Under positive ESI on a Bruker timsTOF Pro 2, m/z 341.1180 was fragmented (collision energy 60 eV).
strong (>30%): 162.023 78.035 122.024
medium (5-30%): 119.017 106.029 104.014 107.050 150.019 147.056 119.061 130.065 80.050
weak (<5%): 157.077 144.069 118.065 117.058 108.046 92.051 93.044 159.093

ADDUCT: [M+H]+
FORMULA: C15H20N2O5S
SMILES: CCCCN(C(=O)c1ccc(C(=O)O)nc1)C1CCS(=O)(=O)C1
